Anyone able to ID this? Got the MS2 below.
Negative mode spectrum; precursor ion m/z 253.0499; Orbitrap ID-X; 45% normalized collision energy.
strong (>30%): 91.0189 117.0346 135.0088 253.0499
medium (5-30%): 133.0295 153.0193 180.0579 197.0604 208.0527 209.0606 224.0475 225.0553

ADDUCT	[M-H]-
NEUTRAL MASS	254.0579
PRECURSOR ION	C15H9O4-
FRAGMENTS	224.0475 C14H8O3-, 208.0527 C14H8O2-, 197.0604 C13H9O2-, 180.0579 C13H8O-, 135.0088 C7H3O3-, 133.0295 C8H5O2-, 117.0346 C8H5O-, 91.0189 C6H3O-
FORMULA	C15H10O4
RDBE	11
CLASS	Phenylpropanoids and polyketides > Aurone flavonoids
NP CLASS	Shikimates and Phenylpropanoids > Flavonoids > Aurones
GROUPS	ketone; phenol; benzene ring
NAME	Hispidol
SMILES	O=C1C(=Cc2ccc(O)cc2)Oc2cc(O)ccc21
